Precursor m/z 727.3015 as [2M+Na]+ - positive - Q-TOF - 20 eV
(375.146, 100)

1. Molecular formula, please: C18H25ClN2O3
